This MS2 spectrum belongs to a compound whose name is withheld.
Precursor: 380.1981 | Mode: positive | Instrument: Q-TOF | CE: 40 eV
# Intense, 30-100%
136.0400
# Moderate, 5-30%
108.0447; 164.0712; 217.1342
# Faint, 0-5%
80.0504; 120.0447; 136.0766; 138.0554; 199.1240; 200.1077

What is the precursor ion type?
[M+H]+
From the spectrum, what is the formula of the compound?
C22H25N3O3
Canonical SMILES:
C1(C2CCN(C(=O)c3ccc(C)nc3OCC)CC2)C(=O)Nc2ccccc21
